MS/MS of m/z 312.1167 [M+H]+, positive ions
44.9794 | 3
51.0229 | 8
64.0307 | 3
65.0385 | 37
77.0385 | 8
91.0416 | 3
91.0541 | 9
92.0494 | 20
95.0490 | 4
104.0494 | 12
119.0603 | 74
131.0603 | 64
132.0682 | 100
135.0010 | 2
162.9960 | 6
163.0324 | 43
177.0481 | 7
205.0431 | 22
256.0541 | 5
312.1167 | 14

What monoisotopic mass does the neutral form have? 311.1092
Formulas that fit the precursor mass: C17H17N3OS (+0.6 ppm), C8H17F4N3O5 (-3.2 ppm), C12H12F3N7 (-3.9 ppm); 19 CHNOPSFCl formulas within 5 ppm
What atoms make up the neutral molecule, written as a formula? C17H17N3OS
Any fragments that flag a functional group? 91.0541 = benzyl/tropylium; 77.0385 = phenyl
Calc. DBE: 11
Tentative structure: O=C(CSCc1nc2ccccc2[nH]1)NCc1ccccc1
What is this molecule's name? 2-[(1H-benzimidazol-2-ylmethyl)sulfanyl]-N-benzylacetamide
MS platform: Orbitrap ID-X, MSn scans merged into one pseudo-MS2
CE: NCE 20/30/40/60 merged
